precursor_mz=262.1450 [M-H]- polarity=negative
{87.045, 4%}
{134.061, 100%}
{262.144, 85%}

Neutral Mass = 263.1521
Candidate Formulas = C15H21NO3 (+0.5 ppm), C10H22ClN5O (+3.8 ppm), C12H22FNO4 (-3.8 ppm), C8H18FN7O2 (+6.4 ppm), C13H20F3NO (+9.8 ppm); 9 CHNOPSFCl formulas within 10 ppm
Formula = C15H21NO3
Fragments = 134.061 C8H8NO-; 87.045 C4H7O2-
Smiles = Cc1cccc(C(=O)NC(C)(C)C(C)(C)C(=O)O)c1
Instrument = Bruker timsTOF Pro 2
Collision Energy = 20/40/60 eV combined
Ccs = 167.2
